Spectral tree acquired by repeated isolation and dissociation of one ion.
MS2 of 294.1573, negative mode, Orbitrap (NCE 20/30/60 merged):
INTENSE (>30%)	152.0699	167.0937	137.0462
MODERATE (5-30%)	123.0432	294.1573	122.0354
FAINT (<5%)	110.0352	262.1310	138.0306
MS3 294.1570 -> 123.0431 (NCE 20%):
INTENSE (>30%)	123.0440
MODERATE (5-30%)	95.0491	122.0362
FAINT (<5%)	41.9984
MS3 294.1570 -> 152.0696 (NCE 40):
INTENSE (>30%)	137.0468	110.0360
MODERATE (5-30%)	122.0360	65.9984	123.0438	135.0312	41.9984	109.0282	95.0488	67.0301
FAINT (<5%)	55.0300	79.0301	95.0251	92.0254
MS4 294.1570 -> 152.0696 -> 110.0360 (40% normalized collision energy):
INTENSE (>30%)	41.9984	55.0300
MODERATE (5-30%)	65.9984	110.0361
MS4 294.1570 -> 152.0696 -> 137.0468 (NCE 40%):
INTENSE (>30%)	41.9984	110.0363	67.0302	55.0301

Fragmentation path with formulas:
C13H20N5O3- -(C8H15N2O2)-> C5H5N3O-
C13H20N5O3- -(C7H12NO2)-> C6H8N4O- -(C2H4N)-> C4H4N3O-
C13H20N5O3- -(C7H12NO2)-> C6H8N4O- -(CH3)-> C5H5N4O-
- In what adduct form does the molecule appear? [M-H]-
- Formula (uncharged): C13H21N5O3
- Compound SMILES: CC1(NC(=O)Nc2c(OC)ncnc2N(C)C)CCOC1
